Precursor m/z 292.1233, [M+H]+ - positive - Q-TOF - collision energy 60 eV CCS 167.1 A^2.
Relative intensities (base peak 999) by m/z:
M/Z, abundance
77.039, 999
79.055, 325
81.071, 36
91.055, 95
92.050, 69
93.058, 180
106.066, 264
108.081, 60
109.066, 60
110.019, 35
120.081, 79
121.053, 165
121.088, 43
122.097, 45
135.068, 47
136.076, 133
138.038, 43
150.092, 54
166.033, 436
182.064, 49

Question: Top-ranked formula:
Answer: C13H17N5OS
Question: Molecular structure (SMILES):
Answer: C=CCn1nnnc1SCc1ncc(C)c(OC)c1C
